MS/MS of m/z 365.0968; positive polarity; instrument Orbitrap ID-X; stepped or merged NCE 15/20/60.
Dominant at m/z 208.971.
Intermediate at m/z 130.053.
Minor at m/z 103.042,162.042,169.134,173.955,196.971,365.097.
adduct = [M+H]+
formula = C16H21BrN4O
fragments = 208.971 C8H6BrN2+, 130.053 C8H6N2+
rdbe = 8
groups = amide; secondary amine; pyridine; piperidine; imidazole; aryl bromide
smiles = C(NCc1cnc2ccc(Br)cn12)C1CCCN(C(C)=O)C1
